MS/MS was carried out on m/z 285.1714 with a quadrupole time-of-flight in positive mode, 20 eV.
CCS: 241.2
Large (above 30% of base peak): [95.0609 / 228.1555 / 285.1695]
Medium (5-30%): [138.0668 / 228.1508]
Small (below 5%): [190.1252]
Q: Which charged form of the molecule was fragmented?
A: [M+H]+
Q: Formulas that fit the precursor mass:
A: C8H22ClFN8 (+0.4 ppm), C16H20N4O (+1.5 ppm), C12H25FO6 (+2.1 ppm), C11H20F4N4 (+6.0 ppm), C9H25N4O4P (+9.8 ppm); 17 CHNOPSFCl formulas within 10 ppm
Q: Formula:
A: C16H20N4O
Q: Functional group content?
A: urea, benzene ring, pyrazole
Q: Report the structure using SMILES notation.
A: CN(Cc1cnn(C)c1)C(=O)NC1CC1c1ccccc1
